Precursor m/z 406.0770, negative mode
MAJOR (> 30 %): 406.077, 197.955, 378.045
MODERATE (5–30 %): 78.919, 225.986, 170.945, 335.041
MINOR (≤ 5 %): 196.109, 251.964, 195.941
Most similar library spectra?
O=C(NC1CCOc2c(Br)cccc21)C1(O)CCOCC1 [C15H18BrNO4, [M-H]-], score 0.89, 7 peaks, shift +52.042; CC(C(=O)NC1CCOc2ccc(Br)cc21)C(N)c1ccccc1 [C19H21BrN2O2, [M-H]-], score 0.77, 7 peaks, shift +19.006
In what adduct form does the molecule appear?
[M-H]-
Monoisotopic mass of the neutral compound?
407.0845
Elemental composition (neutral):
C18H22BrN3O3
Fragment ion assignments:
378.045 C16H17BrN3O3-, 197.955 C7H5BrNO-, 78.919 Br-
Ring/double-bond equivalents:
9
Please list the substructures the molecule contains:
amide, benzene ring, aryl bromide
Give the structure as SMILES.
CC(C)(C)c1noc(CCC(=O)NC2CCOc3c(Br)cccc32)n1
Compound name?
N-(8-bromo-3,4-dihydro-2H-1-benzopyran-4-yl)-3-(3-tert-butyl-1,2,4-oxadiazol-5-yl)propanamide
Instrument:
Bruker timsTOF Pro 2
Which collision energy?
stepped 20/40/60 eV
Collision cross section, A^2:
196.8
